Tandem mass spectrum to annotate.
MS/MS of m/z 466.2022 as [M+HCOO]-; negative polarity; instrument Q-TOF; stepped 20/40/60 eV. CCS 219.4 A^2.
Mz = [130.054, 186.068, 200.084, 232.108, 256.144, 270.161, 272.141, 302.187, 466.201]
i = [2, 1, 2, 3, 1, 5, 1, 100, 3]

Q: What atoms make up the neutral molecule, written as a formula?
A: C21H31N3O4S
Q: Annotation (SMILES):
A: CCC(CC)N(CCOC)C(=O)c1ccc2c(c1)nc(C)n2C1CCS(=O)(=O)C1
